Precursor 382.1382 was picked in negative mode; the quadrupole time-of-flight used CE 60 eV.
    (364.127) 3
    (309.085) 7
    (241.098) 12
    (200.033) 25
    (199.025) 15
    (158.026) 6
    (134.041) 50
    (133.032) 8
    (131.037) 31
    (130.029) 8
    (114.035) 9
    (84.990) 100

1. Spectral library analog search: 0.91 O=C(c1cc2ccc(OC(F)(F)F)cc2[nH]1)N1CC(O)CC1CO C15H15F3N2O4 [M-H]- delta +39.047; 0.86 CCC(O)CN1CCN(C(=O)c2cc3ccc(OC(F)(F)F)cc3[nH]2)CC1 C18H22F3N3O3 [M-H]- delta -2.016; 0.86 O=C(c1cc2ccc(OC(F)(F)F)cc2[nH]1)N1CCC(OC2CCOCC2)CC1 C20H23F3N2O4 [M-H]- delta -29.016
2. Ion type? [M-H]-
3. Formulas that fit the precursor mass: C18H20F3N3O3 (-0.5 ppm), C14H30N3O3PS2 (-3.0 ppm), C21H22FN3OS (-3.4 ppm); 103 CHNOPSFCl formulas within 10 ppm
4. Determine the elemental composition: C18H20F3N3O3
5. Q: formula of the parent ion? C18H19F3N3O3-
6. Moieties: amide; benzene ring; indole; piperidine; trifluoromethyl
7. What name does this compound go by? 3-{1-[6-(trifluoromethoxy)-1H-indole-2-carbonyl]piperidin-3-yl}propanamide
8. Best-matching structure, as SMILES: NC(=O)CCC1CCCN(C(=O)c2cc3ccc(OC(F)(F)F)cc3[nH]2)C1
